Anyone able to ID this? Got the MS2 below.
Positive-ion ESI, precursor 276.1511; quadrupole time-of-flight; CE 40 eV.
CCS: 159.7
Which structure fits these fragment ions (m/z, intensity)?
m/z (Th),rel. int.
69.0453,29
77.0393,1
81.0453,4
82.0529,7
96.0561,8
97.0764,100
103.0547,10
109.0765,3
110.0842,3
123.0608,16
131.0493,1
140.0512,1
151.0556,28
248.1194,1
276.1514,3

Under [M+H]+, neutral M equals 276.1511 - 1.0073 = 275.1438 Da.
12 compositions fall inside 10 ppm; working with C15H18FN3O (+1.6 ppm; RDBE 8).
Key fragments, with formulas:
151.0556 C9H8FO+, loss of C6H11N3
123.0608 C8H8F+, loss of C7H11N3O
110.0842 C6H10N2+, loss of C9H9FNO
109.0765 C6H9N2+, loss of C9H10FNO
103.0547 C8H7+, loss of C7H12FN3O
97.0764 C5H9N2+, loss of C10H10FNO
96.0561 C4H6N3+, loss of C11H13FO
82.0529 C4H6N2+, loss of C11H13FNO
69.0453 C3H5N2+, loss of C12H14FNO
In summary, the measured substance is CCn1cncc1CNC1CCOc2c(F)cccc21, of composition C15H18FN3O.
